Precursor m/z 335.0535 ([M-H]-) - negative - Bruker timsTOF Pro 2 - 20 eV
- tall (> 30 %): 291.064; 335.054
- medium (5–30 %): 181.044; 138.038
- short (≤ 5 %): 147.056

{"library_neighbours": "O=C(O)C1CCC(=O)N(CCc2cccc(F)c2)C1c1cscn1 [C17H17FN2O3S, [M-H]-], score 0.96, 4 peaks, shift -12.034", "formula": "C15H16N2O3S2", "fragments": "291.064 C14H15N2OS2-; 181.044 C8H9N2OS-; 138.038 C7H8NS-", "smiles": "O=C(O)C1CCC(=O)N(CCc2cccs2)C1c1cscn1"}
